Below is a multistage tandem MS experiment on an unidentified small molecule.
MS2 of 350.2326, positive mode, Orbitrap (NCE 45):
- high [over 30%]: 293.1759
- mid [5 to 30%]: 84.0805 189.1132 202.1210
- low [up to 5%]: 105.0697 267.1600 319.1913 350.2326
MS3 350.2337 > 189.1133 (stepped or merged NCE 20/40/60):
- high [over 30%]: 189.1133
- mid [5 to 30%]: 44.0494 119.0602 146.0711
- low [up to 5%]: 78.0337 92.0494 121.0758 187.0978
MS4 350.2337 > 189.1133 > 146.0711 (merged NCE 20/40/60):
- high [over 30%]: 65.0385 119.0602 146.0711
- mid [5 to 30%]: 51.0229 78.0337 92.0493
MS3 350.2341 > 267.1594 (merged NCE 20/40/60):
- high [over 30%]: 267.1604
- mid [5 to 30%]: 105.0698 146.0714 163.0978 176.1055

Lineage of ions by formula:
C21H28N5+ -(C11H15N)-> C10H13N4+ -(C2H5N)-> C8H8N3+
C21H28N5+ -(C5H9N)-> C16H19N4+
ADDUCT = [M+H]+
FORMULA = C21H27N5
SMILES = Cc1c(C)n(CCc2ccccc2)c2ncnc(N3CCN(C)CC3)c12
